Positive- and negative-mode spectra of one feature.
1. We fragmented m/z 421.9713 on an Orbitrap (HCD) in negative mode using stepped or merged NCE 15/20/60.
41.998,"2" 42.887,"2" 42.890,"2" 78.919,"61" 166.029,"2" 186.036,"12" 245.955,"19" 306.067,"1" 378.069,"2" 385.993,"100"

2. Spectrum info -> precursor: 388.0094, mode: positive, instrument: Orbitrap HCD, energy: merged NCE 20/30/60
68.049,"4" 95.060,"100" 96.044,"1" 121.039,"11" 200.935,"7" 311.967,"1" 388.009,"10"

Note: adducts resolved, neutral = 387.0019 from 421.9713 as [M+Cl]-, 387.0021 from 388.0094 as [M+H]+.
So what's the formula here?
C17H11BrFN3O2
Which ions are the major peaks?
from the [M+Cl]- precursor, 385.993 C17H10BrFN3O2-; 245.955 C11H5BrNO-; 186.036 C11H5FNO-; 78.919 Br-
Ontology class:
Organic oxygen compounds > Organooxygen compounds > Carbonyl compounds
Structure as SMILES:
O=C(Nc1cccnc1)c1cc(C(=O)c2c(F)cccc2Br)c[nH]1
Identify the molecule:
ERK5-IN-2
